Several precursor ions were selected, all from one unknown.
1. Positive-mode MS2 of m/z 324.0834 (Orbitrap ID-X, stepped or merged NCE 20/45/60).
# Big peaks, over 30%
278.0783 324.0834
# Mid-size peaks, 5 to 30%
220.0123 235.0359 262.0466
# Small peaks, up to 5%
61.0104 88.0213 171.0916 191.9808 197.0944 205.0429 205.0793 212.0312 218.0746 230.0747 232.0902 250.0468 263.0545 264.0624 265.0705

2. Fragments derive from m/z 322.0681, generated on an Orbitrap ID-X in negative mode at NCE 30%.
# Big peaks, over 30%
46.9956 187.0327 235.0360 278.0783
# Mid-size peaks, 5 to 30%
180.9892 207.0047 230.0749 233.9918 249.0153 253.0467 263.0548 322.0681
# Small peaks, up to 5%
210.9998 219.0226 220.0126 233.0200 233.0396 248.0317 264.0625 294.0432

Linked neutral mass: 323.0761 from 324.0834 as [M+H]+, 323.0754 from 322.0681 as [M-H]-
Formula: C14H17N3O2S2
Fragments: from the [M+H]+ precursor, 278.0783 C13H16N3S2+, 262.0466 C12H12N3S2+, 235.0359 C11H11N2S2+, 230.0747 C12H12N3S+, 220.0123 C10H8N2S2+
Smiles: CSc1nc(N(C)CC(=O)O)c2c3c(sc2n1)CCCC3
